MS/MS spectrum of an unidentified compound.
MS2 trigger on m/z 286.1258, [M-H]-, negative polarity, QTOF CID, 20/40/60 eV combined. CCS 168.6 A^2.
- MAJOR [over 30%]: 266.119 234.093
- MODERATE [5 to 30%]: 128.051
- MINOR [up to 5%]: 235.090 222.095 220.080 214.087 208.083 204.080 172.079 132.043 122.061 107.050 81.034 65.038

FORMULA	C14H19F2NO3
SMILES	c1(C)ccc(C(COC)NC(=O)C2CCC(F)(F)C2)o1
